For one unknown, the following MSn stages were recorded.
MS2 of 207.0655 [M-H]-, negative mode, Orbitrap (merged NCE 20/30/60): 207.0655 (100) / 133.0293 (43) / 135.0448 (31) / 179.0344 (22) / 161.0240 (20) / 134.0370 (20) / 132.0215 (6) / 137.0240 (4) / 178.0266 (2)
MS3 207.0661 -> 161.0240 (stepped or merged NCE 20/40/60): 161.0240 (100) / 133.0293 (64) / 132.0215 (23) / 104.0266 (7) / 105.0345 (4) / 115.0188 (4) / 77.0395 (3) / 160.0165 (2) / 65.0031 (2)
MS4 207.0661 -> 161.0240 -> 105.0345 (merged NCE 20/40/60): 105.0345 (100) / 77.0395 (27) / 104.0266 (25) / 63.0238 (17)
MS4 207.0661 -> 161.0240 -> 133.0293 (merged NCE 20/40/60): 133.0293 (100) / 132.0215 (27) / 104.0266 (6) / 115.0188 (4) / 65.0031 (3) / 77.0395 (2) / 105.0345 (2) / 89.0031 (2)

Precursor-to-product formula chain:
C11H11O4- -(C2H6O)-> C9H5O3- -(C2O2)-> C7H5O-
C11H11O4- -(C2H6O)-> C9H5O3- -(CO)-> C8H5O2-
FORMULA	C11H12O4
CLASS	Hydroxycinnamic acids and derivatives
SMILES	CCOC(=O)C=Cc1ccc(O)c(O)c1
NAME	Ethyl caffeate
